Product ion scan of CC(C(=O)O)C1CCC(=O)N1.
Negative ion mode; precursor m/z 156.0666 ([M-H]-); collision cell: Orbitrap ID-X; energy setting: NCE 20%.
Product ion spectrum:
# MZ	int	label
41.998	91	CNO-
58.029	5	C2H4NO-
73.029	16	C3H5O2-
112.077	15	C6H10NO-
156.066	100	C7H10NO3-
